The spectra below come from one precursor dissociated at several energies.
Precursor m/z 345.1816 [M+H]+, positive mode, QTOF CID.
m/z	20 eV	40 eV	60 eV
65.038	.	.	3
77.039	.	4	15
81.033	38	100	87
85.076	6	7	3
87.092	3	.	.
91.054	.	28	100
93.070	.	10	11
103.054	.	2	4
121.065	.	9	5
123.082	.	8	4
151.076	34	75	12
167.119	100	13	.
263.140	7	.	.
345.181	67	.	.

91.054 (C7H7+) becomes the base peak at high energy, while 167.119 (C9H15N2O+) holds that role at low energy.
Q: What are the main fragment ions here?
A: 167.119 C9H15N2O+; 151.076 C9H11O2+; 93.070 C7H9+; 91.054 C7H7+; 81.033 C5H5O+; 77.039 C6H5+
Q: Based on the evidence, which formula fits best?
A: C19H24N2O4
Q: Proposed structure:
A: COc1cccc(OC)c1CC(=O)N1CCN(Cc2ccco2)CC1
